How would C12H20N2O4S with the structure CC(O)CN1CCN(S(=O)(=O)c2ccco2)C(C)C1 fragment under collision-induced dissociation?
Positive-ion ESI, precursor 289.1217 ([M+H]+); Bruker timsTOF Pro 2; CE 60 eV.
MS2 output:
70.066:160[C4H8N+] 72.081:71[C4H10N+] 82.066:47[C5H8N+] 83.013:57 83.060:64 84.081:315[C5H10N+] 85.076:37[C4H9N2+] 97.077:116[C5H9N2+] 98.085:999[C5H10N2+] 102.092:129[C5H12NO+] 111.092:48[C6H11N2+] 113.108:645[C6H13N2+] 125.108:67[C7H13N2+] 130.980:42[C4H3O3S+]
